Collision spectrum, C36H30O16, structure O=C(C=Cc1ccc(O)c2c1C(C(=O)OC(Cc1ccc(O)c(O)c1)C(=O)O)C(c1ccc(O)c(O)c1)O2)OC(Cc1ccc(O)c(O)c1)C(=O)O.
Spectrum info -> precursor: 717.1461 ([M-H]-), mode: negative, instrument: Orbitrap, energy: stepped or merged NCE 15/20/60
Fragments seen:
ABUNDANT (30-100%) | 321.040 [C18H9O6-] / 109.029 [C6H5O2-] / 185.023 [C11H5O3-] / 519.093 [C27H19O11-] / 279.029 [C16H7O5-] / 293.045 [C17H9O5-] / 277.050 [C17H9O4-] / 295.060 [C17H11O5-] / 249.055 [C16H9O3-]
LESS ABUNDANT (5-30%) | 280.037 [C16H8O5-] / 265.050 [C16H9O4-] / 135.044 [C8H7O2-] / 339.050 [C18H11O7-] / 186.031 [C11H6O3-] / 251.034 [C15H7O4-] / 267.065 [C16H11O4-]
